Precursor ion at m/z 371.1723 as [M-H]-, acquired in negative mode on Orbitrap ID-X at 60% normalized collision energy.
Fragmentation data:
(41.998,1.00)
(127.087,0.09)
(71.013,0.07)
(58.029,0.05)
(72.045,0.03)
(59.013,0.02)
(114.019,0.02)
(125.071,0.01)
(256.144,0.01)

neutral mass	372.1798
candidate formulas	C19H24N4O4 (-0.5 ppm), C19H32O3S2 (+0.8 ppm), C14H24F4N4O3 (+3.0 ppm), C15H31F2N2O2PS (-4.3 ppm); 38 CHNOPSFCl formulas within 5 ppm
formula	C19H24N4O4
class	Tryptamines and derivatives
smiles	C(=O)(O)CCNC(=O)N1CCN(C(=O)CCc2c[nH]c3ccccc23)CC1
